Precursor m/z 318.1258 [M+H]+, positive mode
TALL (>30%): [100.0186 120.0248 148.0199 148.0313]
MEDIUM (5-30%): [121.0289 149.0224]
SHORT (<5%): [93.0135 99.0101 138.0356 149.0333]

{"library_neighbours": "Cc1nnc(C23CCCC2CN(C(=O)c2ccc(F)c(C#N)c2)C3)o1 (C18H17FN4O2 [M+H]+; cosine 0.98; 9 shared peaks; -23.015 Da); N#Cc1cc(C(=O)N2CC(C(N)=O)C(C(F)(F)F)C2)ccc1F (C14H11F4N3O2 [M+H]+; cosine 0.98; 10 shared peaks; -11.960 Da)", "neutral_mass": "317.1176", "candidate_formulas": "C14H21FNO4P (-2.2 ppm), C16H16FN3O3 (+3.0 ppm), C11H25ClFN3S2 (+7.2 ppm), C10H21ClFN3O5 (+9.9 ppm); 52 CHNOPSFCl formulas within 10 ppm", "formula": "C16H16FN3O3", "groups": "amide, nitrile, benzene ring, pyrrolidine, aryl fluoride", "smiles": "N#Cc1cc(C(=O)N2CC3COCCC3(C(N)=O)C2)ccc1F", "instrument": "Bruker timsTOF Pro 2", "collision_energy": "60 eV", "ccs": "174.1"}
